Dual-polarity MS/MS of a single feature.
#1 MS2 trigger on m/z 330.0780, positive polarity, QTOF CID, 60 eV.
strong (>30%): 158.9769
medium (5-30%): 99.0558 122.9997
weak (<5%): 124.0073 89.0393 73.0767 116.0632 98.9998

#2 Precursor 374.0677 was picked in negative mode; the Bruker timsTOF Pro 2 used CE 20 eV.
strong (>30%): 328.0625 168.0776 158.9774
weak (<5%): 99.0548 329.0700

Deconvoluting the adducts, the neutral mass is 329.0707 from 330.0780 as [M+H]+, 329.0695 from 374.0677 as [M+HCOO]-.
Empirical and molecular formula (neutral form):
C14H17Cl2N3O2
Assign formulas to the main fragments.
from the [M+H]+ precursor, 158.9769 C7H5Cl2+; 124.0073 C7H5Cl+; 122.9997 C7H4Cl+; 99.0558 C4H7N2O+
Name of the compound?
N-[1-(2,4-dichlorophenyl)propan-2-yl]-3-oxopiperazine-1-carboxamide
Proposed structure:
CC(Cc1ccc(Cl)cc1Cl)NC(=O)N1CCNC(=O)C1
